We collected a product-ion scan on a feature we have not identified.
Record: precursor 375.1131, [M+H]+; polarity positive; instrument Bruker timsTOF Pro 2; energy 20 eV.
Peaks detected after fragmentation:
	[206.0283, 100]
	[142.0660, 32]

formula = C17H18N4O4S
smiles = Cc1nnc(C2CN(S(=O)(=O)Cc3cccc4cccnc34)CCO2)o1
